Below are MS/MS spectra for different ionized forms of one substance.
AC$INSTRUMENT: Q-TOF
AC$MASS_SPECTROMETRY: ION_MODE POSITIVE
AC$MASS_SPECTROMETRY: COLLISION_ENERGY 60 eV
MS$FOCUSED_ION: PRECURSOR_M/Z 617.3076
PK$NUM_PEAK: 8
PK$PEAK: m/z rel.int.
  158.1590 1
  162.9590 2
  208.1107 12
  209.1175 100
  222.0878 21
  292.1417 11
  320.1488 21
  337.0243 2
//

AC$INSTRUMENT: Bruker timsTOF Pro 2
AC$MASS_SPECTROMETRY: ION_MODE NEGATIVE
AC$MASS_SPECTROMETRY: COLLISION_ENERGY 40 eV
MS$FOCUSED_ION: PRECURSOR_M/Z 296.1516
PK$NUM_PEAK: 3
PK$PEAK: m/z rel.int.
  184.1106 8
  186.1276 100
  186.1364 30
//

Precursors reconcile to 297.1592 from 617.3076 as [2M+Na]+, 297.1589 from 296.1516 as [M-H]-.
Formula	C16H19N5O
Fragments	from the [M-H]- precursor, 186.1276 C13H16N-, 184.1106 C13H14N-
Smiles	CC12CCCCC1N(C(=O)Cn1cnnn1)c1ccccc12
